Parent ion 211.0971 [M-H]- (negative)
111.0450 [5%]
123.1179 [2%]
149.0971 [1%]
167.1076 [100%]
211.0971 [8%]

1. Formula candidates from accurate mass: C6H17ClN4O2 (+1.8 ppm), C11H16O4 (-2.3 ppm), C5H17N4O3P (+2.6 ppm), C12H17FS (+4.1 ppm); 5 CHNOPSFCl formulas within 5 ppm
2. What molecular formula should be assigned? C11H16O4
3. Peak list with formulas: 167.1076 C10H15O2-; 111.0450 C6H7O2-
4. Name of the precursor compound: (2E,4E)-3,5,7-Trimethylocta-2,4-dienedioic acid
5. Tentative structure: CC(CC(C)=CC(C)=CC(=O)O)C(=O)O
6. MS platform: Orbitrap ID-X
7. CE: stepped or merged NCE 15/20/60
